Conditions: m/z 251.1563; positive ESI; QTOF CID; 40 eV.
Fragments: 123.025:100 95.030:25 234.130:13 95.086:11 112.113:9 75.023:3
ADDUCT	[M+H]+
NEUTRAL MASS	250.1481
PRECURSOR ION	C14H20FN2O+
FRAGMENTS	234.130 C14H17FNO+, 123.025 C7H4FO+, 112.113 C7H14N+, 95.086 C7H11+, 95.030 C6H4F+
NEUTRAL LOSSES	H3N (ammonia) to 234.130
FORMULA	C14H19FN2O
RDBE	6
GROUPS	amide; primary amine; benzene ring; piperidine; aryl fluoride
SMILES	CC1CCCN(C(=O)c2ccc(F)cc2)C1CN
